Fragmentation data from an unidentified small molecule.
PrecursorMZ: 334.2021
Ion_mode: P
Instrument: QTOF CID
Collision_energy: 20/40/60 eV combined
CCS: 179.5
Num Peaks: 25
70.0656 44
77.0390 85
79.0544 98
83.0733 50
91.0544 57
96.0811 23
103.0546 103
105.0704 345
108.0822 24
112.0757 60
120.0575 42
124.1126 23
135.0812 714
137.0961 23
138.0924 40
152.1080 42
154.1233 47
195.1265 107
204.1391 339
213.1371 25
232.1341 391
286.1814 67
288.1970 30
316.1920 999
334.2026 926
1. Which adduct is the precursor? [M+H]+
2. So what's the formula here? C19H27NO4
3. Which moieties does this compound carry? amide; alcohol; benzene ring; pyrrolidine
4. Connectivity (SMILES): CCc1ccccc1OCC(=O)N1CCCC1C1COCCC1O
